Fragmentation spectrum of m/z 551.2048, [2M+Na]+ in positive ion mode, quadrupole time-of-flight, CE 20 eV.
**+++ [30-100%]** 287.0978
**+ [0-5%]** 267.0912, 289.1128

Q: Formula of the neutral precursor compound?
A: C14H14F2N2O
